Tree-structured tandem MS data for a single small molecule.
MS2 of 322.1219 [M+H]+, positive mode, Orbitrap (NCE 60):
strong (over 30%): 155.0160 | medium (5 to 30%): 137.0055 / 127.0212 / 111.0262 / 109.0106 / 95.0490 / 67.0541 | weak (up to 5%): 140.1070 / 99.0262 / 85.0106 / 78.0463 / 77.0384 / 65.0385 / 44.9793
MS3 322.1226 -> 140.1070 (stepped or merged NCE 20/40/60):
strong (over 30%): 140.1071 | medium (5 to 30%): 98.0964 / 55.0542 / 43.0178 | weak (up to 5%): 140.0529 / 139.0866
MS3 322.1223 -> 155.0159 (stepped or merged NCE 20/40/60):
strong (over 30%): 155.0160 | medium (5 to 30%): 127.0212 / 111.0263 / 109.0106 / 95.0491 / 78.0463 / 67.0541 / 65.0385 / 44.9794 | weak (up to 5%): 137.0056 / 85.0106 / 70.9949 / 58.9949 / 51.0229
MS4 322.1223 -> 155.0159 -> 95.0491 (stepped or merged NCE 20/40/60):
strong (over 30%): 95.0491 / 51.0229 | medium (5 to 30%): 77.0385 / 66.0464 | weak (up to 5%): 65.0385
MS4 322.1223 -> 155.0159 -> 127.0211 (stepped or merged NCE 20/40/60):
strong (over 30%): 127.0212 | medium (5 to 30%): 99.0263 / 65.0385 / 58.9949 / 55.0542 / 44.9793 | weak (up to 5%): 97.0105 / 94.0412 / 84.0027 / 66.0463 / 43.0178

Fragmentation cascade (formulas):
C15H20N3O3S+ -(C8H13N3O)-> C7H7O2S+ -(COS)-> C6H7O+
C15H20N3O3S+ -(C8H13N3O)-> C7H7O2S+ -(CO)-> C6H7OS+
What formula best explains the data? C15H19N3O3S. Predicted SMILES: Cc1noc(C2CCCN(Cc3cc(C(=O)O)sc3C)C2)n1.
